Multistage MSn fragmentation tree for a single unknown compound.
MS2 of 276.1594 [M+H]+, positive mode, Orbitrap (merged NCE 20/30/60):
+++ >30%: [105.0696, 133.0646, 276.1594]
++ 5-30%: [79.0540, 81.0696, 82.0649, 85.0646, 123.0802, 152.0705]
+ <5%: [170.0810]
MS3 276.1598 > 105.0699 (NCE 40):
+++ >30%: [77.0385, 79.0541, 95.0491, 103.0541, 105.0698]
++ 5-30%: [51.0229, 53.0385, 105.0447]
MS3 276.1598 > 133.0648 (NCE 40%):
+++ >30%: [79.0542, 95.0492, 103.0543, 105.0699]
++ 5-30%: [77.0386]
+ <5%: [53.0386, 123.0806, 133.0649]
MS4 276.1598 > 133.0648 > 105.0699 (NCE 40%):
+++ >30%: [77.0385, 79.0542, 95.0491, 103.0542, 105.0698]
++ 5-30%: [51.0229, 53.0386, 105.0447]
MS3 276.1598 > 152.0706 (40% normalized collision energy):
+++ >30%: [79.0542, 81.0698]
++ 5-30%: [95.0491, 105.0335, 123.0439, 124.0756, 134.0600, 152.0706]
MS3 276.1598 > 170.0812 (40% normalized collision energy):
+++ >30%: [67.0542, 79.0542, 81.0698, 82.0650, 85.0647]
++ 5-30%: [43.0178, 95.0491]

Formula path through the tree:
C16H22NO3+ -(C8H13NO3)-> C8H9+
C16H22NO3+ -(C7H13NO2)-> C9H9O+ -(CO)-> C8H9+
C16H22NO3+ -(C8H12O)-> C8H10NO2+
C16H22NO3+ -(C8H10)-> C8H12NO3+
FORMULA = C16H21NO3
SMILES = Cc1cccc(C(=O)N2CCC(CC(=O)O)CC2)c1C
